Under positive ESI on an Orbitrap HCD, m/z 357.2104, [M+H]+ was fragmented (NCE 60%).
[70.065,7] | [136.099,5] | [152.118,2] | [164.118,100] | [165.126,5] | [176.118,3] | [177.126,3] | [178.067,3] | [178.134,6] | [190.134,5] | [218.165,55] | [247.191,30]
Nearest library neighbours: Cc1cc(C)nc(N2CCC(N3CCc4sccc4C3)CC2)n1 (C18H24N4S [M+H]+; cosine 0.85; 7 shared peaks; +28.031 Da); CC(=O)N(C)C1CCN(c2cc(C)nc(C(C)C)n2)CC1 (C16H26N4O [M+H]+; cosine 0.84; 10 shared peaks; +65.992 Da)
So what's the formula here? C17H26F2N4O2
Annotated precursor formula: C17H27F2N4O2+
Rings/DBs: 6
Candidate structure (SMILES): Cc1cc(N2CCC(N(C)C(=O)COC(F)F)CC2)nc(C(C)C)n1
